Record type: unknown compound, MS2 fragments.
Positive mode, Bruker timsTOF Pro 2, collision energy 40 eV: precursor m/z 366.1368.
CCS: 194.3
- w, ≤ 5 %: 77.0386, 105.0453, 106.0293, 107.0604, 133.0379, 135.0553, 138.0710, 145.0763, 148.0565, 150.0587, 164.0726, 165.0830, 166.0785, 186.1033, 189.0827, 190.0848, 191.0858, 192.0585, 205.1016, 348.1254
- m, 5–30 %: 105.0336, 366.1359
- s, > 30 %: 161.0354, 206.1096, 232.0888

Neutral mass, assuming [M+H]+: 366.1368 - 1.0073 = 365.1295 Da.
Accurate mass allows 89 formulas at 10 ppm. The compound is C19H16FN5O2 (+2.0 ppm, 14 rings plus double bonds).
Fragments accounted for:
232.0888 C12H11FN3O+, loss of C7H6N2O
206.1096 C11H13FN3+, loss of C8H4N2O2
161.0354 C8H5N2O2+, loss of C11H12FN3
133.0379 C7H5N2O+, loss of C12H12FN3O
77.0386 C6H5+, loss of C13H12FN5O2; phenyl
Portions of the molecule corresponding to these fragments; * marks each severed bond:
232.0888 *C(=O)Nc1ccc(-n2nc(C)cc2C)c(F)c1
206.1096 *Nc1ccc(-n2nc(C)cc2C)c(F)c1
161.0354 *C(=O)c1cc(-c2ccco2)[nH]n1
133.0379 *c1cc(-c2ccco2)[nH]n1
What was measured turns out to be Cc1cc(C)n(-c2ccc(NC(=O)c3cc(-c4ccco4)[nH]n3)cc2F)n1, i.e. C19H16FN5O2.
